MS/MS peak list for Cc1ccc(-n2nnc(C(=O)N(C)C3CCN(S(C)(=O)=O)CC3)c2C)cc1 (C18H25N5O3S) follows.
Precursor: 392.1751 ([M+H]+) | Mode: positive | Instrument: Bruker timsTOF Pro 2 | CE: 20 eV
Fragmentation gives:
84.081:7 108.012:9 132.081:3 146.097:7 160.111:8 161.109:3 162.059:100 172.076:13 174.092:10 200.082:6 203.119:3 231.124:36 307.148:3 364.169:8 392.175:47
Ion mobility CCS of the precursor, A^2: 191.6
